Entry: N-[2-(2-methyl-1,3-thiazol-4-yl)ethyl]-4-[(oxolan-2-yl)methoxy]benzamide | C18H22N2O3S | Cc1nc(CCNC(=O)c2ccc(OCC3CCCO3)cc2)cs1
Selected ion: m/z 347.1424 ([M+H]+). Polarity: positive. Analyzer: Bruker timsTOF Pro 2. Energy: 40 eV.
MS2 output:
big peaks: 121.029. mid-size peaks: 85.065 205.087. small peaks: 67.055 93.034 126.038.
Collision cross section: 191.6
